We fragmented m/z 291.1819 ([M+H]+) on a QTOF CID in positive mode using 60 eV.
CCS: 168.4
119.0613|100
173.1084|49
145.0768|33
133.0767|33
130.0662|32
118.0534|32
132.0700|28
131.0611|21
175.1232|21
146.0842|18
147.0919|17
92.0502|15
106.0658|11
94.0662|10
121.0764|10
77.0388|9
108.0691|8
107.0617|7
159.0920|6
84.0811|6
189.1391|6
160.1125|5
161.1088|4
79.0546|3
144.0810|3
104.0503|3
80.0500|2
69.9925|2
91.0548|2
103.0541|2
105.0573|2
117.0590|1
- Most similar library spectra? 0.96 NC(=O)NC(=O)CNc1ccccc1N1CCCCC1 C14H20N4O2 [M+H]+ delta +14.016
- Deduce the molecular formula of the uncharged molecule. C15H22N4O2
- Write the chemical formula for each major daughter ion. 173.1084 C11H13N2+, 145.0768 C9H9N2+, 133.0767 C8H9N2+, 132.0700 C8H8N2+, 131.0611 C8H7N2+, 130.0662 C9H8N+, 119.0613 C7H7N2+, 118.0534 C7H6N2+
- Which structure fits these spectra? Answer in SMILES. CNC(=O)NC(=O)CNc1ccccc1N1CCCCC1
